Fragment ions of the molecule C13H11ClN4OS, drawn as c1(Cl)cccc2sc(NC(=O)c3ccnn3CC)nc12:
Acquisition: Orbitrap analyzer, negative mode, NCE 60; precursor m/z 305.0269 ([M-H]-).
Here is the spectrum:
67.0295	999	C3H3N2-
182.9778	752	C7H4ClN2S-
57.9751	351
68.0499	189
181.9700	110	C7H3ClN2S-
95.0608	55	C5H7N2-
183.9619	51
276.9941	42	C11H6ClN4OS-
305.0260	42	C13H10ClN4OS-
41.9980	38	CNO-
148.9900	35
40.0187	22
